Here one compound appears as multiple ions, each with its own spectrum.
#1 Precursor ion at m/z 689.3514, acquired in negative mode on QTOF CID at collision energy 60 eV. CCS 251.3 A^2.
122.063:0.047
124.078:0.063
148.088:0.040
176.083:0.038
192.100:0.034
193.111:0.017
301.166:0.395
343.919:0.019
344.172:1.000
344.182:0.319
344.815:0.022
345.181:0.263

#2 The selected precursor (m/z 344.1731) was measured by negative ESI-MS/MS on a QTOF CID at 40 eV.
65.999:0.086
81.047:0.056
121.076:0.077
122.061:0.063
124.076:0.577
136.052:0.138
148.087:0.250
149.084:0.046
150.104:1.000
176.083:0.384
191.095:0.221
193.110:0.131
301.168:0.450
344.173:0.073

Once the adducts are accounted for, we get 345.1793 from 689.3514 as [2M-H]-; 345.1804 from 344.1731 as [M-H]-.
Molecular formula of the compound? C17H23N5O3. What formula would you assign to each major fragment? from the [M-H]- precursor, 301.168 C16H21N4O2-, 176.083 C9H10N3O-, 150.104 C8H12N3-, 148.087 C8H10N3-, 124.076 C7H10NO-. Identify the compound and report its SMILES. c1(C2CCCN(C(=O)c3cc(C(C)CC)no3)C2)cc(C(N)=O)[nH]n1.
